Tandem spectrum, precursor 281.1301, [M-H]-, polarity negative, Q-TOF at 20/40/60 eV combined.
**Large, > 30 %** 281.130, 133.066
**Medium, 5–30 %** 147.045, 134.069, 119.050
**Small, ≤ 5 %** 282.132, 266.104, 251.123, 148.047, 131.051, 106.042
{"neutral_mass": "282.1368", "precursor_ion": "C17H17N2O2-", "fragments": "147.045 C9H7O2-; 133.066 C9H9O-; 119.050 C8H7O-", "formula": "C17H18N2O2", "rdbe": "10", "groups": "amide; benzene ring; pyridine", "smiles": "CC(NC(=O)C1COc2ccccc2C1)c1ccncc1", "name": "N-[1-(pyridin-4-yl)ethyl]-3,4-dihydro-2H-1-benzopyran-3-carboxamide"}
